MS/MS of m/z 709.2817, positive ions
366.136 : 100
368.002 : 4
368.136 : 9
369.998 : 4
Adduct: [2M+Na]+
Formula: C17H21N5OS
Instrument: Bruker timsTOF Pro 2
Collision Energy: 20/40/60 eV combined
Ccs: 255.2
